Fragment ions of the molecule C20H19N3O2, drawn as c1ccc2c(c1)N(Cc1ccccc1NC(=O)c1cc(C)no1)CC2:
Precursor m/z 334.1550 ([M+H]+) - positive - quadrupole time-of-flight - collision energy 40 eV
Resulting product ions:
<mz>82.029 91.055 106.066 118.066 120.082 128.050 130.066 132.045 134.059 144.046 144.075 145.077 146.061 158.061 159.092 215.082</mz>
<intensity>28 5 5 14 7 30 8 100 4 5 5 3 8 4 6 17</intensity>
<assignment>"C4H4NO+" "C7H7+" "C7H8N+" "C8H8N+" "C8H10N+" "C9H6N+" "C9H8N+" "C8H6NO+" "C8H8NO+" "C9H6NO+" "" "C9H9N2+" "C9H8NO+" "C10H8NO+" "C10H11N2+" "C12H11N2O2+"</assignment>
Ion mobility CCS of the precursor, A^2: 178.9
